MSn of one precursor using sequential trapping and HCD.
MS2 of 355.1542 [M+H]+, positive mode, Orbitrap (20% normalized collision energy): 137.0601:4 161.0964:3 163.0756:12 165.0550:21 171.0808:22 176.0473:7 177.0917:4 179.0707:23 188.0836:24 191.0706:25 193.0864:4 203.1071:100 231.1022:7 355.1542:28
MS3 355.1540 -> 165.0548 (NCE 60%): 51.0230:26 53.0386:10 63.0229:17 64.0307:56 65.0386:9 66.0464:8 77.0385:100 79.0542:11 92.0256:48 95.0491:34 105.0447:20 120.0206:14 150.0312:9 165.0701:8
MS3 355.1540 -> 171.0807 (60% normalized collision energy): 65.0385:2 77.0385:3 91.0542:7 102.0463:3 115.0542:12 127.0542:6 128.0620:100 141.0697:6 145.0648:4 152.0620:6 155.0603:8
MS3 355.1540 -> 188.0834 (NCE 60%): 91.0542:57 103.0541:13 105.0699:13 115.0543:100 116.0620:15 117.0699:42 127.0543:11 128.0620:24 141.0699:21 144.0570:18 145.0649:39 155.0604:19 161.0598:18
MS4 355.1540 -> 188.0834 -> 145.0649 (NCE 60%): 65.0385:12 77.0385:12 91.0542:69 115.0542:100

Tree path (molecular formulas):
C21H23O5+ -(C12H14O2)-> C9H9O3+
C21H23O5+ -(C9H12O4)-> C12H11O+
C21H23O5+ -(C9H11O3)-> C12H12O2+ -(C2H3O)-> C10H9O+
Question: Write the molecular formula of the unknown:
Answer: C21H22O5
Question: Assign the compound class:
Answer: 2-arylbenzofuran flavonoids
Question: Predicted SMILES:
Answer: CC=Cc1cc(OC)c2c(c1)C(C)C(c1cc(OC)c3c(c1)OCO3)O2
